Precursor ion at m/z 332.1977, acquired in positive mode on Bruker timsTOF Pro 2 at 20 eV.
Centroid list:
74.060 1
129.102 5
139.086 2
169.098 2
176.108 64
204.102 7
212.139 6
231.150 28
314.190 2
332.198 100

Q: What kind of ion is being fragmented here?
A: [M+H]+
Q: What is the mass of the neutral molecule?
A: 331.1896
Q: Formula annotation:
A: C18H25N3O3
Q: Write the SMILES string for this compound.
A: C(=O)(CN1CCOC(c2ccccc2)C1)NC1CCCCNC1=O
Q: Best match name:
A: N-(2-oxoazepan-3-yl)-2-(2-phenylmorpholin-4-yl)acetamide
